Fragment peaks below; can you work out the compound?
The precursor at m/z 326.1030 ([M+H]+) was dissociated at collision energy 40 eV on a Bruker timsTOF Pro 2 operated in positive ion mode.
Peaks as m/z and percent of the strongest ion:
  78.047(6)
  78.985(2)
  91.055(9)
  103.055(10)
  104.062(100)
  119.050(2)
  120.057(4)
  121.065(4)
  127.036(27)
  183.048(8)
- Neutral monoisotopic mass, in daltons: 325.0948
- formula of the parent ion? C16H18F2NO2S+
- Which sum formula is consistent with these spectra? C16H17F2NO2S
- Detected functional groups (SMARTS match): secondary amine, benzene ring, aryl fluoride
- Top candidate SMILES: CS(=O)(=O)CC(NCc1ccc(F)c(F)c1)c1ccccc1
